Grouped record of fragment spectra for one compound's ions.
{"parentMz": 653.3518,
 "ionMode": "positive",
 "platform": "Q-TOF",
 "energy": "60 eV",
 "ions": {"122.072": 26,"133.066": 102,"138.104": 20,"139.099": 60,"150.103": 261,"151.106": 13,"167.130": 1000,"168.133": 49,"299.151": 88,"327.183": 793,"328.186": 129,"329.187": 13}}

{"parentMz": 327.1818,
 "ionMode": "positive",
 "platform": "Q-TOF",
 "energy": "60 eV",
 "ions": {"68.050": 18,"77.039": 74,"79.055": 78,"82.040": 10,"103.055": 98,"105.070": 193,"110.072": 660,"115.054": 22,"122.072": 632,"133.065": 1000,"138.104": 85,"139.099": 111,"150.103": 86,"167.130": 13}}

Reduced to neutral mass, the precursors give 326.1723 from 653.3518 as [2M+H]+, 326.1745 from 327.1818 as [M+H]+.
Suggest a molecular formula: C18H22N4O2. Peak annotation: from the [2M+H]+ precursor, 327.183 C18H23N4O2+, 299.151 C16H19N4O2+, 167.130 C8H15N4+, 150.103 C8H12N3+, 133.066 C9H9O+. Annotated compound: N-[(5-cyclobutyl-4-methyl-4H-1,2,4-triazol-3-yl)methyl]-2-(2,3-dihydro-1-benzofuran-5-yl)acetamide. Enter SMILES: c1c(CC(=O)NCc2nnc(C3CCC3)n2C)ccc2c1CCO2.
